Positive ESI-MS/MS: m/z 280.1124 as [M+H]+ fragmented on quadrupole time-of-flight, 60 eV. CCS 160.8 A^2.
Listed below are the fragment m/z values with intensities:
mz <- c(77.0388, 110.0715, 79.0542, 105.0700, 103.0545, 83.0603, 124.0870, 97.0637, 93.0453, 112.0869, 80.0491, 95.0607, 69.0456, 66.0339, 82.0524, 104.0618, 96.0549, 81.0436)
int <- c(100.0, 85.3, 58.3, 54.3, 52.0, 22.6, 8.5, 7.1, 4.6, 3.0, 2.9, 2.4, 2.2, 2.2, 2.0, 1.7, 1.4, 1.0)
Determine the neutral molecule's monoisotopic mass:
279.1041
Label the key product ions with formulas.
110.0715 C5H8N3+; 105.0700 C8H9+; 103.0545 C8H7+; 79.0542 C6H7+; 77.0388 C6H5+
Any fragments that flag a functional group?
77.0388 = phenyl
What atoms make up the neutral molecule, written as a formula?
C13H17N3O2S
Which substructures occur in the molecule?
aniline nitrogen; sulfonamide; benzene ring; pyrazole
SMILES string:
Cc1cc(NS(=O)(=O)CCc2ccccc2)n(C)n1
